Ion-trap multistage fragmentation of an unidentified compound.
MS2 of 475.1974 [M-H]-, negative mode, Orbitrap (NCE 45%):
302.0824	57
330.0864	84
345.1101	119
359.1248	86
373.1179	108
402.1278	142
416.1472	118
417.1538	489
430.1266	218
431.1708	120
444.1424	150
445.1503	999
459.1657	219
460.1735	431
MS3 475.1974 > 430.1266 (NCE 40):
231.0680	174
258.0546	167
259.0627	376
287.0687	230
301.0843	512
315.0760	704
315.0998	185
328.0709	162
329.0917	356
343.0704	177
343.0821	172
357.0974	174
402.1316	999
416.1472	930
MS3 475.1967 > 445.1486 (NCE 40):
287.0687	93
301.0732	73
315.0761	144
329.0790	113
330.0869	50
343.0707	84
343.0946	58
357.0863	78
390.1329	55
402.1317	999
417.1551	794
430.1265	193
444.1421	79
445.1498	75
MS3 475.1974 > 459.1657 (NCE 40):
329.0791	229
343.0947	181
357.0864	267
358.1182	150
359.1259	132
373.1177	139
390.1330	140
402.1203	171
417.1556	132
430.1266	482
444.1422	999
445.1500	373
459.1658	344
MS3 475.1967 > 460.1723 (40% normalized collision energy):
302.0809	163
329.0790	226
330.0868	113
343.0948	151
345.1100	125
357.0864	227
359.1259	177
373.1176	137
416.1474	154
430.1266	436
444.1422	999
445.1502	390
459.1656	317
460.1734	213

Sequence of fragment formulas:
C26H27N4O5- -(C3H9)-> C23H18N4O5-
C26H27N4O5- -(C2H6)-> C24H21N4O5-
C26H27N4O5- -(CH4)-> C25H23N4O5-
C26H27N4O5- -(CH3)-> C25H24N4O5-
Which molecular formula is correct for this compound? C26H28N4O5
What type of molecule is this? Phenylpyridines
Structural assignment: COCCCNC(=O)c1cc(-c2ccc(OC)c(OC)c2)nc2n[nH]c(-c3ccc(OC)cc3)c12
Identified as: 6-(3,4-dimethoxyphenyl)-3-(4-methoxyphenyl)-N-(3-methoxypropyl)-2H-pyrazolo[3,4-b]pyridine-4-carboxamide
